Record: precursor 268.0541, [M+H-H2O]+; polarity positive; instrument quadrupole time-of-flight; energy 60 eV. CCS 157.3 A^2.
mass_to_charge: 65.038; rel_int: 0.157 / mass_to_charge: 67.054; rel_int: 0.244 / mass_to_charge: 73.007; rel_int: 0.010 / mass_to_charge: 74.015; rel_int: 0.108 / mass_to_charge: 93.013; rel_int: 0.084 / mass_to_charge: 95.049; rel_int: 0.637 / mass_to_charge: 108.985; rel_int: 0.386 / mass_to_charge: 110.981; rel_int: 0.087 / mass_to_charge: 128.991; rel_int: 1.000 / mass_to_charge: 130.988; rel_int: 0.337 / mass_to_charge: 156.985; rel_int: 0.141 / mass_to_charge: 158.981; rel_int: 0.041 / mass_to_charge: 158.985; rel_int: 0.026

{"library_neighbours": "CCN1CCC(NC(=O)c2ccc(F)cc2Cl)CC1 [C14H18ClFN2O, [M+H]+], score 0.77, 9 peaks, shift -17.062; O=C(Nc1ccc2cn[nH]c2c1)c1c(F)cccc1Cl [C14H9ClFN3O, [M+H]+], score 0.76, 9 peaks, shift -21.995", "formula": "C13H13ClFNO3", "fragments": "128.991 C6H3ClF+; 95.049 C6H7O+; 67.054 C5H7+", "smiles": "O=C(NC1CCCC1C(=O)O)c1ccc(F)c(Cl)c1"}
